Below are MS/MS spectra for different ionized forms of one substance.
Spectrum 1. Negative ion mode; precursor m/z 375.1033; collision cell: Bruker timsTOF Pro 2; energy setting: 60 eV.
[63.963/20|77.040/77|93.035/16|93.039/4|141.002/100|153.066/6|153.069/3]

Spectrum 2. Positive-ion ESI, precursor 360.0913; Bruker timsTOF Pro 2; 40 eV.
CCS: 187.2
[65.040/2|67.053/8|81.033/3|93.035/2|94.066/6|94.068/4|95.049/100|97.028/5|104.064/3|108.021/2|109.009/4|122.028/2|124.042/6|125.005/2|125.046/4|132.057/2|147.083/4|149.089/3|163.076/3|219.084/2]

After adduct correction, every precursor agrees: 376.1106 from 375.1033 as [M-H]-; 376.1106 from 360.0913 as [M+H-NH3]+.
Formula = C18H20N2O5S
Fragments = from the [M-H]- precursor, 153.066 C7H9N2O2-, 141.002 C6H5O2S-, 93.035 C6H5O-, 77.040 C6H5-, 63.963 O2S-
Smiles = O=C(NC1CCCC1C(N)=O)c1ccc(CS(=O)(=O)c2ccccc2)o1
Name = 5-[(benzenesulfonyl)methyl]-N-(2-carbamoylcyclopentyl)furan-2-carboxamide
